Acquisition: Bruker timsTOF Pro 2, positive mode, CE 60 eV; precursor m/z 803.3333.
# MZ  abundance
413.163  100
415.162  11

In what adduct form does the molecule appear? [2M+Na]+. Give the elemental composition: C19H26N4O3S. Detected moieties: lactam, sulfonamide, benzene ring, pyrazole. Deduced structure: Cc1cc(C)cc(CN(C2CCCN(c3ccnn3C)C2=O)S(C)(=O)=O)c1.
